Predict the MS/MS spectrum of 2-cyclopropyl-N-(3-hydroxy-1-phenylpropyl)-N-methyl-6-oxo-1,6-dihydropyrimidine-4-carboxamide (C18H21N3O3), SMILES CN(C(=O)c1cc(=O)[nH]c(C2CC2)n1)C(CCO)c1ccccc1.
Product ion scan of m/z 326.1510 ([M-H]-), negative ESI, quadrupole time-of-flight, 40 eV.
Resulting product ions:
135.056:100 (C7H7N2O-)
192.078:45 (C9H10N3O2-)
326.152:29 (C18H20N3O3-)
134.048:27 (C7H6N2O-)
280.109:14 (C16H14N3O2-)
179.046:7
190.062:6 (C9H8N3O2-)
191.071:5
266.094:4 (C15H12N3O2-)
163.051:4 (C8H7N2O2-)
66.036:4 (C4H4N-)
191.046:3 (C9H7N2O3-)
308.141:2 (C18H18N3O2-)
CCS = 182.1
